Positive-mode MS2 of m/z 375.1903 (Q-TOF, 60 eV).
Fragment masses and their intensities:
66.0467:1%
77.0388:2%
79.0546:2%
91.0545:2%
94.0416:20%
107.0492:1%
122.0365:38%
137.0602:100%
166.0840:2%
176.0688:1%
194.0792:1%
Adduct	[M+H]+
Formula	C18H25F3N2O3
Smiles	CCOc1ccc(CNC(=O)C2CCN(CC(F)(F)F)CC2)cc1OC
